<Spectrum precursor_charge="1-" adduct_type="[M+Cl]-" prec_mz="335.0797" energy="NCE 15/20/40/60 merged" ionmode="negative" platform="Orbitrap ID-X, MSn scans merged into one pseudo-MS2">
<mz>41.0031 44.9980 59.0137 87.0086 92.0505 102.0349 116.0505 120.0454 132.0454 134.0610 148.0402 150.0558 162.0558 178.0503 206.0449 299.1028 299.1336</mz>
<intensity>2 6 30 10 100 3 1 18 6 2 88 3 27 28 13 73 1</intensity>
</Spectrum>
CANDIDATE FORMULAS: C10H17N6O3P (+1.1 ppm), C17H17FN2S (+2.2 ppm), C16H16N2O4 (-2.4 ppm); 20 CHNOPSFCl formulas within 5 ppm
FORMULA: C16H16N2O4
FRAGMENTS: 299.1028 C16H15N2O4-, 178.0503 C9H8NO3-, 148.0402 C8H6NO2-, 92.0505 C6H6N-, 59.0137 C2H3O2-
SMILES: O=C(Nc1ccccc1)C(O)C(O)C(=O)Nc1ccccc1
